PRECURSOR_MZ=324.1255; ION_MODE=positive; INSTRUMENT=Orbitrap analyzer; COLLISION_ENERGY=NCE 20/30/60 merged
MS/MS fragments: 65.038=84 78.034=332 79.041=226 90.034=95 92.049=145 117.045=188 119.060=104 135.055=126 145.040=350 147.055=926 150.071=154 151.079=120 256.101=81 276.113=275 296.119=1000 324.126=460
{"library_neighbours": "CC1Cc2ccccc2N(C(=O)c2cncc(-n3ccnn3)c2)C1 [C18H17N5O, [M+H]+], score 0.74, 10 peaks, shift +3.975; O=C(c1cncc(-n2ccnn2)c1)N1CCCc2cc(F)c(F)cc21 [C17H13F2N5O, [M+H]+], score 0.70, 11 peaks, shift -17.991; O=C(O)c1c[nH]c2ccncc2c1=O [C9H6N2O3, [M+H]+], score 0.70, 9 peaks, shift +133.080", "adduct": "[M+H]+", "formula": "C17H14FN5O", "precursor_ion": "C17H15FN5O+", "groups": "amide, benzene ring, pyridine, aryl fluoride", "smiles": "C1CCc2ccc(F)cc2N1C(=O)c1cncc(-n2ccnn2)c1"}
